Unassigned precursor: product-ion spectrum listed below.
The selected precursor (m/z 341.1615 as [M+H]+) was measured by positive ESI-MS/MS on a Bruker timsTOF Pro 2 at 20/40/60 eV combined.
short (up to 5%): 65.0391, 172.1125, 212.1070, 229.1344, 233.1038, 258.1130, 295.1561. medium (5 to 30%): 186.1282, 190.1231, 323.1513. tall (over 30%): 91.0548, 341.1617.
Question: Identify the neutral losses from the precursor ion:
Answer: H2O (water) to 323.1513
Question: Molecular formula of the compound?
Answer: C18H20N4O3
Question: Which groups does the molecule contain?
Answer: alcohol, tertiary amine, benzene ring, piperidine
Question: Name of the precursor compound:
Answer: 1-benzyl-3-{[3-(1,2-oxazol-3-yl)-1,2,4-oxadiazol-5-yl]methyl}piperidin-3-ol
Question: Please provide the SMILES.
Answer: c1(-c2noc(CC3(O)CCCN(Cc4ccccc4)C3)n2)ccon1
